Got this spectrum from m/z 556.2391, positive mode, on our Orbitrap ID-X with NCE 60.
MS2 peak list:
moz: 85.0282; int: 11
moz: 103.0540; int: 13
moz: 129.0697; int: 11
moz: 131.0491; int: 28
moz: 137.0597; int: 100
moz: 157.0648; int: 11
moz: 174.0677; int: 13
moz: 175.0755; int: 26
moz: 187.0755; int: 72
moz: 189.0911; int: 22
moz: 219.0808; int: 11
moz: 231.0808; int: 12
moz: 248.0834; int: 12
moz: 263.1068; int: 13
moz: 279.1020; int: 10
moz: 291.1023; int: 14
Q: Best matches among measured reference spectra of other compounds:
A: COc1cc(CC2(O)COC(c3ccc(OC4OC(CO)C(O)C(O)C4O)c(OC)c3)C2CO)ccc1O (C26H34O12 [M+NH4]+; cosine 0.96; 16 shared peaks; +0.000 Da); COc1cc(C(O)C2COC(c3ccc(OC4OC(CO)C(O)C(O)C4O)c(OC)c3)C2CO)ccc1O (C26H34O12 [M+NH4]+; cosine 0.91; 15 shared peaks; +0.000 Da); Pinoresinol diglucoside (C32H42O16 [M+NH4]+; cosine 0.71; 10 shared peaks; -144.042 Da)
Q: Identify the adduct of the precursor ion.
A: [M+NH4]+
Q: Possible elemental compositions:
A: C26H34O12 (+0.5 ppm), C27H33ClF2N2O5 (+1.2 ppm), C29H24F2N8O (+2.2 ppm), C25H30ClF3N6O2 (-3.4 ppm), C22H39ClF4N2O2S2 (-4.6 ppm); 229 CHNOPSFCl formulas within 5 ppm
Q: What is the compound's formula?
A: C26H34O12
